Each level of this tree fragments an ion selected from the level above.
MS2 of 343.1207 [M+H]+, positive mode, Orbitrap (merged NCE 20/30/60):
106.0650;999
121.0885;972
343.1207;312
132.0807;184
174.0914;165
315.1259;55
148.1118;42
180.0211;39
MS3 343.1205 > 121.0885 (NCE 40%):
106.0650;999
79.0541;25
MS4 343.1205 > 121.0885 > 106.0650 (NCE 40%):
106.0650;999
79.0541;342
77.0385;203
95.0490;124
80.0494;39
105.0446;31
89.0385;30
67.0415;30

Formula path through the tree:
C19H20ClN2O2+ -(C11H9ClNO2)-> C8H11N+ -(CH3)-> C7H8N+
Formula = C19H19ClN2O2
Smiles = CCc1ccc(NC2CC(=O)N(c3ccc(Cl)cc3C)C2=O)cc1
